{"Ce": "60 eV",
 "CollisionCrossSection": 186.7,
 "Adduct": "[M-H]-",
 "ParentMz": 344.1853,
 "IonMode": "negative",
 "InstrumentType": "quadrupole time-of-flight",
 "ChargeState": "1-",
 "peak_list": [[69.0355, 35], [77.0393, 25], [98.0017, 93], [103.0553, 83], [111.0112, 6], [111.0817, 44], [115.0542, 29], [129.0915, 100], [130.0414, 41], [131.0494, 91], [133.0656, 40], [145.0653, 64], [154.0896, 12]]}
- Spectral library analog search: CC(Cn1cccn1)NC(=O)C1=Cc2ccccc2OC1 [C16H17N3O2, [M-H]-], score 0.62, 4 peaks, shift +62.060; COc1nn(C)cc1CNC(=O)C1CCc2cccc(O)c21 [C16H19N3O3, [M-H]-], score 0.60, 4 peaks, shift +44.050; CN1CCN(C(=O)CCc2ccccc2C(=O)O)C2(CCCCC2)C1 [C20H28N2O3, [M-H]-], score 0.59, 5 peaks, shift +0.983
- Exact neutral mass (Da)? 345.1940
- What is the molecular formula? C20H27NO4
- Molecular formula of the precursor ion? C20H26NO4-
- Peak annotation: 131.0494 C9H7O-, 129.0915 C7H13O2-, 103.0553 C8H7-
- Compound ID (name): 3-({2,3-dihydrospiro[indene-1,2'-morpholin]-4'-yl}carbonyl)-5-methylhexanoic acid
- Structure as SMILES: CC(C)CC(CC(=O)O)C(=O)N1CCOC2(CCc3ccccc32)C1
